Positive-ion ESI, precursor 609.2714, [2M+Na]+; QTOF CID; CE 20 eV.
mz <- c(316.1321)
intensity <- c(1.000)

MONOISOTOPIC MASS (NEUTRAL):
293.1409
State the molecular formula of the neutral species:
C11H23N3O4S
Ring/double-bond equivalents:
2
